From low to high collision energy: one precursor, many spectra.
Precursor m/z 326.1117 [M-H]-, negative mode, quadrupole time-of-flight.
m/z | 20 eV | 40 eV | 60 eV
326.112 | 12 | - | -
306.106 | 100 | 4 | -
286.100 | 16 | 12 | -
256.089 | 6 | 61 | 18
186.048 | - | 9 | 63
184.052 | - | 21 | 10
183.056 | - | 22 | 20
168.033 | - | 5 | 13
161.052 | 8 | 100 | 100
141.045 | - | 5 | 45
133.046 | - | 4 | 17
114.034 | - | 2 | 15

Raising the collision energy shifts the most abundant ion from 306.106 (C18H13FN3O-) to 161.052 (C9H6FN2-).
Fragments: 306.106 C18H13FN3O-; 286.100 C18H12N3O-; 184.052 C10H6N3O-; 183.056 C11H7N2O-; 168.033 C10H4N2O-; 161.052 C9H6FN2-; 141.045 C9H5N2-; 114.034 C8H4N-
Formula: C18H15F2N3O
Smiles: O=C(NC(CF)c1ccccc1)c1c[nH]nc1-c1ccccc1F
Name: N-(2-fluoro-1-phenylethyl)-3-(2-fluorophenyl)-1H-pyrazole-4-carboxamide
